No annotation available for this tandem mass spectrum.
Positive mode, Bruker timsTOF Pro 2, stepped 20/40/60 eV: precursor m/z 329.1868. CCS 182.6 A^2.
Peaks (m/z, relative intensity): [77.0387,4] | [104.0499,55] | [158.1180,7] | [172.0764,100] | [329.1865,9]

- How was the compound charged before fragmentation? [M+H]+
- State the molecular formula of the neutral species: C19H24N2O3
- Detected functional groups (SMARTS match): carboxylic acid; tertiary amine; benzene ring; piperidine
- What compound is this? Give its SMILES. Cc1oc(-c2ccccc2)nc1CN1C(C)CC(C(=O)O)CC1C
